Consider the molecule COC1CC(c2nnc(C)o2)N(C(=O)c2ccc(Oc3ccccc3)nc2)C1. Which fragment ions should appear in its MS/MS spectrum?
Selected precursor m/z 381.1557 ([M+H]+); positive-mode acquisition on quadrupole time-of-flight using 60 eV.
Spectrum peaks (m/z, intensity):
[170.0611, 100] [C11H8NO+] / [142.0662, 60] [C10H8N+] / [115.0552, 52] / [198.0562, 46] [C12H8NO2+] / [104.0502, 25] / [77.0394, 16] [C6H5+] / [95.0133, 15] [C5H3O2+] / [130.0661, 8] / [141.0587, 6] [C10H7N+] / [122.0244, 5] [C6H4NO2+] / [140.0502, 2] [C10H6N+] / [169.0533, 2] [C9H5N4+]
